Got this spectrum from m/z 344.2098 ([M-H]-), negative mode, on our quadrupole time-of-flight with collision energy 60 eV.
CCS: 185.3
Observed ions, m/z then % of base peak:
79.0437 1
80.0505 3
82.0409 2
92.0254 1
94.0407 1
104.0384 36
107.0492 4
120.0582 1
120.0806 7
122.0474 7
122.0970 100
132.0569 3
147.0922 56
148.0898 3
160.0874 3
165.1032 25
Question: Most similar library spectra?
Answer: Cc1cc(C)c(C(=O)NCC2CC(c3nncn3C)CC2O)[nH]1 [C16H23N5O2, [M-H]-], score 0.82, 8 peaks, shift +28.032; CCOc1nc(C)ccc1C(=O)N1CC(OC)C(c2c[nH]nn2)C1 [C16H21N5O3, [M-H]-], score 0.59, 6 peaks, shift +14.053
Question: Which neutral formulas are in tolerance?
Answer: C13H30F3N5S (-0.9 ppm), C18H27N5O2 (+1.7 ppm), C15H31ClF3N3 (+3.5 ppm), C18H32FNO2S (+9.6 ppm); 19 CHNOPSFCl formulas within 10 ppm
Question: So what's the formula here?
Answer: C18H27N5O2
Question: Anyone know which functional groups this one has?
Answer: amide; alcohol
Question: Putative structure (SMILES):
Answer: CC(C)Cc1c[nH]c(C(=O)NCC2CC(c3nncn3C)CC2O)c1
